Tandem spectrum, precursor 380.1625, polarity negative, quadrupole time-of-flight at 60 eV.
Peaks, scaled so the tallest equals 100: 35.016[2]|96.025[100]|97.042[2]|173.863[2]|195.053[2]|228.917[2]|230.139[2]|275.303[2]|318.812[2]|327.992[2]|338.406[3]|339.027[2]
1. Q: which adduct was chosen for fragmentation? [M+HCOO]-
2. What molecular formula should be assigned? C17H22FN3O3
3. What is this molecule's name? (2R,3R)-2-{[1-(5-fluoropyridine-3-carbonyl)piperidin-4-yl]methyl}oxolane-3-carboxamide
4. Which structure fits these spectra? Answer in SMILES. NC(=O)C1CCOC1CC1CCN(C(=O)c2cncc(F)c2)CC1
